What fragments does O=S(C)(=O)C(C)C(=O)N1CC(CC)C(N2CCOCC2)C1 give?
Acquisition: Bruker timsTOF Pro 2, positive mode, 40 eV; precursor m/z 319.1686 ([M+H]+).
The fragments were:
98.097 100
153.116 29
124.076 28
183.149 14
100.075 13
168.139 13
88.075 12
184.120 12
126.091 11
263.108 9
319.167 8
127.086 7
128.093 6
140.110 4
86.060 4
111.067 4
Collision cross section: 167.7
